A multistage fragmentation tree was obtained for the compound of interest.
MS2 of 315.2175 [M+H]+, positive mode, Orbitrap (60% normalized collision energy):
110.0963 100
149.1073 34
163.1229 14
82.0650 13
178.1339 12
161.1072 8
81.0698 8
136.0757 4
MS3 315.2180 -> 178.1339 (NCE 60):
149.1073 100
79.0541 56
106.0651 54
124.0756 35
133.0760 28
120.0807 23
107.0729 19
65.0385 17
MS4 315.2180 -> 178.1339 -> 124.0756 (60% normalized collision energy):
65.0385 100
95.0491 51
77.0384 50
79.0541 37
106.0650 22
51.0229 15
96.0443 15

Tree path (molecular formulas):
C18H27N4O+ -(C8H11NO)-> C10H16N3+
Question: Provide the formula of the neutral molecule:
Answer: C18H26N4O
Question: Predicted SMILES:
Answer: CN(C)c1nccc2c1CN(C(=O)C13CCCC1NCC3)CC2
